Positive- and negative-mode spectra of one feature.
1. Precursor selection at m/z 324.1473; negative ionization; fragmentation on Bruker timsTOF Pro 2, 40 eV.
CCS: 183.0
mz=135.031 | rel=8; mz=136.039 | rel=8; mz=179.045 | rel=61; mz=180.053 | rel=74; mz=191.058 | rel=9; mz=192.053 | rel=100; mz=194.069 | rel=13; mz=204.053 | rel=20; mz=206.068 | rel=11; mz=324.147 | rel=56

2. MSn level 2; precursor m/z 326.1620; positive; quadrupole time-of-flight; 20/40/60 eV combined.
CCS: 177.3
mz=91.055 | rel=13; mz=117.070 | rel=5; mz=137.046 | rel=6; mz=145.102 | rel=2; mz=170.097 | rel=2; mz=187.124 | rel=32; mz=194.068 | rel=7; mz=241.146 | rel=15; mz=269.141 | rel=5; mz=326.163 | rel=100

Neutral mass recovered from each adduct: 325.1546 from 324.1473 as [M-H]-, 325.1547 from 326.1620 as [M+H]+.
Formula	C17H19N5O2
Fragments	from the [M+H]+ precursor, 194.068 C7H8N5O2+; 137.046 C5H5N4O+; 117.070 C9H9+; 91.055 C7H7+
Smiles	Cn1c(=O)[nH]c2nc(N3CCCC(c4ccccc4)C3)[nH]c2c1=O
